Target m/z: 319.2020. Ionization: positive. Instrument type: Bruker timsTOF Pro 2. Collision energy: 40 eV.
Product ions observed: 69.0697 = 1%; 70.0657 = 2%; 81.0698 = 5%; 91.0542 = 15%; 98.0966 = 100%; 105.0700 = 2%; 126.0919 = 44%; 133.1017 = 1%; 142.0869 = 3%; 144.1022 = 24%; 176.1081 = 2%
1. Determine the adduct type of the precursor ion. [M+H]+
2. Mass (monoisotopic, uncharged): 318.1943
3. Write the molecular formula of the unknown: C18H26N2O3
4. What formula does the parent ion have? C18H27N2O3+
5. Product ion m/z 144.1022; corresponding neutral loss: C11H13NO
6. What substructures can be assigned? carboxylic acid, urea, benzene ring, piperidine
7. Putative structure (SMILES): CC1CC(C(=O)O)CN(C(=O)NCC(C)(C)c2ccccc2)C1
